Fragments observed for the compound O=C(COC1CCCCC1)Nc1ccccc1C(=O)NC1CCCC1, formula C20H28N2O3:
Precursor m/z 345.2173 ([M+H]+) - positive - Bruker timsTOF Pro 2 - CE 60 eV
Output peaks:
178.0500 4 C9H8NO3+
148.0397 52 C8H6NO2+
146.0245 4 C8H4NO2+
132.0448 100 C8H6NO+
130.0291 10 C8H4NO+
121.0288 3
120.0445 43 C7H6NO+
105.0335 10 C7H5O+
104.0494 7 C7H6N+
102.0343 3 C7H4N+
92.0494 20 C6H6N+
86.0962 3 C5H12N+
83.0853 8 C6H11+
77.0385 25 C6H5+
69.0699 2 C5H9+
Collision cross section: 193.4
